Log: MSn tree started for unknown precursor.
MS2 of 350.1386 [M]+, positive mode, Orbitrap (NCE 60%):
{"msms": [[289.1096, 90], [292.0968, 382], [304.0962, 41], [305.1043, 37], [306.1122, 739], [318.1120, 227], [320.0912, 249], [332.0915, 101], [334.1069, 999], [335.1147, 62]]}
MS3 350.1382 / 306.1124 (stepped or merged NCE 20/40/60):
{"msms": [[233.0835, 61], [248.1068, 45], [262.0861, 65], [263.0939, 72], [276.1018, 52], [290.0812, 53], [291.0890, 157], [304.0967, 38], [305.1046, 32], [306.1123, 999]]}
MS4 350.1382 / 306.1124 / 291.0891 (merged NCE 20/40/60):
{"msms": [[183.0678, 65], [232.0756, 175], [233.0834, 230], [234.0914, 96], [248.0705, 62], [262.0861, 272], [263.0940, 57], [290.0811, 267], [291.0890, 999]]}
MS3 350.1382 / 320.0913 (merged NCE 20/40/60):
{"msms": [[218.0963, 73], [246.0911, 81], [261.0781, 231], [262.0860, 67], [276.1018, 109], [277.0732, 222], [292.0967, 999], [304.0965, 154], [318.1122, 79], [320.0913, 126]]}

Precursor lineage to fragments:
C21H20NO4+, minus C2H4O gives C19H16NO3+, minus CH3 gives C18H13NO3+
C21H20NO4+, minus C2H6 gives C19H14NO4+
Question: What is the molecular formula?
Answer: C21H20NO4+
Question: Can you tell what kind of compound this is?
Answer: Alkaloids and derivatives / Protoberberine alkaloids and derivatives
Question: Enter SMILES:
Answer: COc1ccc2c(C)c3[n+](cc2c1OC)CCc1cc2c(cc1-3)OCO2
Question: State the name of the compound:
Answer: 13-Methylberberine
Question: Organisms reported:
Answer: Corydalis solida
